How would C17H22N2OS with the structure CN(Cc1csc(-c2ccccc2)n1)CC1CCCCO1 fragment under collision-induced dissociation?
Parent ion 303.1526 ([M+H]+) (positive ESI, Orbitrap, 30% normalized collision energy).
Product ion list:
Ion m/z = 62.018; 114.127; 121.088; 128.107; 174.037; 176.053; 205.079; 303.152
rel. int. = 9; 3; 3; 9; 100; 2; 3; 35
label = -; C7H16N+; -; C7H14NO+; C10H8NS+; C10H10NS+; C11H13N2S+; C17H23N2OS+
